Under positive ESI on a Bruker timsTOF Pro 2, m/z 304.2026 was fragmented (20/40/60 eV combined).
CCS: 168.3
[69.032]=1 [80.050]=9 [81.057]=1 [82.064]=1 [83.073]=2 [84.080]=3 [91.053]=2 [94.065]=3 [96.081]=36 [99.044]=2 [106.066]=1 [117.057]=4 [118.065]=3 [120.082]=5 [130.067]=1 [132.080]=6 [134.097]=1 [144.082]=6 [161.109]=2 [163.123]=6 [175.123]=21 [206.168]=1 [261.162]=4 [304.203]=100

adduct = [M+H]+
neutral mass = 303.1947
formula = C17H25N3O2
precursor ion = C17H26N3O2+
fragments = 175.123 C11H15N2+, 96.081 C6H10N+, 80.050 C5H6N+
smiles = CN(CC1CCN(C)C1c1cccnc1)C(=O)C1CCOC1
